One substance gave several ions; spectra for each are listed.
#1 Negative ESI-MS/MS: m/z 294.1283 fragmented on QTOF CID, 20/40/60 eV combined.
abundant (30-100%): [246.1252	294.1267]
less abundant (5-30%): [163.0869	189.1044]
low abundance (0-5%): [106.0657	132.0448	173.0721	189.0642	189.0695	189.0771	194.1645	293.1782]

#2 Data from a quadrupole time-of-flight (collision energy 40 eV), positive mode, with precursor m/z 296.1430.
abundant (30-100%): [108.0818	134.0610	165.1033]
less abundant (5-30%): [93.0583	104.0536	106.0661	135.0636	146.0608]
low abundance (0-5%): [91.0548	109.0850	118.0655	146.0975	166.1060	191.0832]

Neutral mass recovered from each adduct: 295.1356 from 294.1283 as [M-H]-; 295.1357 from 296.1430 as [M+H]+.
1. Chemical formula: C14H21N3O2S
2. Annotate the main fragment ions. from the [M-H]- precursor, 246.1252 C13H16N3O2-; 163.0869 C9H11N2O-; 132.0448 C8H6NO-; 106.0657 C7H8N-
3. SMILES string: c1(C(=O)NC)ccc(NC(=O)C(N)CCSC)c(C)c1
